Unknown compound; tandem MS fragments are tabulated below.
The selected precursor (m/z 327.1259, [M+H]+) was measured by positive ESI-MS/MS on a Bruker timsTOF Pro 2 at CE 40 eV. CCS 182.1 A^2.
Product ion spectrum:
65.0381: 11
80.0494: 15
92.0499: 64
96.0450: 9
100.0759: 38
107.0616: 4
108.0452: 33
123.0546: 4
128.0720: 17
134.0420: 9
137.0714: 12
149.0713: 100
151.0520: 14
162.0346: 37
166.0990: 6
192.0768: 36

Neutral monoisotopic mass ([M+H]+): 327.1259 - 1.0073 = 326.1186 Da
Got 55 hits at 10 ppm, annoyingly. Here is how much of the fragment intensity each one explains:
C8H17F2N8O2P +1.9 ppm, 100%
C17H15FN4O2 +2.2 ppm, 100%
C10H12F2N10O +6.9 ppm, 93%
Tie-break: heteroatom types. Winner C17H15FN4O2 (+2.2 ppm, RDBE 12); runner-up C8H17F2N8O2P needs more element kinds.
Candidate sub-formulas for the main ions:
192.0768 C9H10N3O2+, loss of C8H6FN
162.0346 C9H5FNO+, loss of C8H11N3O
149.0713 C8H9N2O+, loss of C9H7FN2O
137.0714 C7H9N2O+, loss of C10H7FN2O
134.0420 C8H5FN+, loss of C9H11N3O2
123.0546 C6H7N2O+, loss of C11H9FN2O
Structural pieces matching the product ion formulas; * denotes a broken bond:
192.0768 *C(=O)N1CCc2c(ncn(C)c2=O)C1
162.0346 *C(=O)c1cc2cc(F)ccc2[nH]1
149.0713 *CCc1c(C*)ncn(C)c1=O
134.0420 *c1cc2cc(F)ccc2[nH]1
The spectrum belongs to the C17H15FN4O2 compound Cn1cnc2c(c1=O)CCN(C(=O)c1cc3cc(F)ccc3[nH]1)C2.
